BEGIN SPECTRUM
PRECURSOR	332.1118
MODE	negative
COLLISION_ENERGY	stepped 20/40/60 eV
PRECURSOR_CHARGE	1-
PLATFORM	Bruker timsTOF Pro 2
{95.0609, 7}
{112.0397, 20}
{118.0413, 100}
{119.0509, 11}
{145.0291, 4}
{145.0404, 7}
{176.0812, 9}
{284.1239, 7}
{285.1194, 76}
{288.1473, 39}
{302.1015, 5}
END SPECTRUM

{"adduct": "[M-H]-", "neutral_mass": "333.1188", "precursor_ion": "C15H17F3NO4-", "fragments": "302.1015 C14H15F3NO3-, 285.1194 C14H17F2NO3-, 145.0291 C9H5O2-, 118.0413 C8H6O-, 112.0397 C5H6NO2-", "neutral_losses": "CH2O (formaldehyde) to 302.1015", "formula": "C15H18F3NO4", "rdbe": "6", "groups": "amide; alcohol; benzene ring; trifluoromethyl", "name": "4-hydroxy-N-{2-hydroxy-1-[2-(trifluoromethyl)phenyl]ethyl}oxane-4-carboxamide", "smiles": "O=C(NC(CO)c1ccccc1C(F)(F)F)C1(O)CCOCC1"}
